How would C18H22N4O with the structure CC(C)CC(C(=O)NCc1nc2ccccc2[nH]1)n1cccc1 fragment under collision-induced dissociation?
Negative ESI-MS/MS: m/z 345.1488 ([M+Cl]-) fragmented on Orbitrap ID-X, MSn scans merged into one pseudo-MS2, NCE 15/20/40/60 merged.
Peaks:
146.0722 (999), 309.1720 (725), 117.0458 (178), 41.9983 (151), 130.0536 (62), 66.0348 (52), 179.1188 (39), 136.0403 (36), 345.1481 (24)
